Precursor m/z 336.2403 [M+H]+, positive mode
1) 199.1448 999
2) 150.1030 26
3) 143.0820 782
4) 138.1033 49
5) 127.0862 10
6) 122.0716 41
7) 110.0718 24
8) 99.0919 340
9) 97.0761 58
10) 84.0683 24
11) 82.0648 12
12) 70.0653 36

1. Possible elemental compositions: C14H30FN5O3 (-0.7 ppm), C17H29N5O2 (+2.7 ppm), C16H34ClN3O2 (-2.8 ppm), C17H37NOS2 (+4.1 ppm); 11 CHNOPSFCl formulas within 10 ppm
2. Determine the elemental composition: C17H29N5O2
3. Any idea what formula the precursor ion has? C17H30N5O2+
4. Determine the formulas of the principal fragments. 199.1448 C10H19N2O2+; 143.0820 C6H11N2O2+; 138.1033 C7H12N3+; 122.0716 C6H8N3+; 99.0919 C5H11N2+; 97.0761 C5H9N2+; 70.0653 C4H8N+
5. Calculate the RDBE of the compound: 6
6. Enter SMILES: CC(C)COC(=O)N1CCN(Cc2nnc(C3CCC3)n2C)CC1
7. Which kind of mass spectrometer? Bruker timsTOF Pro 2
8. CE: 40 eV
9. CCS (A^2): 186.8
